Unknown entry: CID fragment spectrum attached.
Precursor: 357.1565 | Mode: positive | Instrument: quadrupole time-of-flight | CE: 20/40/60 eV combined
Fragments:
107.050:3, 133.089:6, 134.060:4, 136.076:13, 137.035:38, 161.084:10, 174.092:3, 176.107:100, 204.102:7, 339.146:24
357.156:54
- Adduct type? [M+H]+
- Molecular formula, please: C18H20N4O4
- Write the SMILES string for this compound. c1(OC)cccc(N2CCCC(NC(=O)c3cc4n(n3)CCO4)C2=O)c1
- Can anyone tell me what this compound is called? N-[1-(3-methoxyphenyl)-2-oxopiperidin-3-yl]-2H,3H-pyrazolo[3,2-b][1,3]oxazole-6-carboxamide
